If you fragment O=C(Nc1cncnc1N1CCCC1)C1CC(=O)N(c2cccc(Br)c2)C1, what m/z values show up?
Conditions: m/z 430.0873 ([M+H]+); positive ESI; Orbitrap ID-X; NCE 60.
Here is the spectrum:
70.0652;10
72.0808;7
105.0574;3
123.0666;8
136.0745;3
145.0031;36
148.0507;14
149.0459;4
159.0678;4
165.1137;37
166.0726;8
177.0775;7
183.9759;36
191.0929;17
205.0723;11
217.0726;3
219.1244;100
247.1193;32
259.1193;9
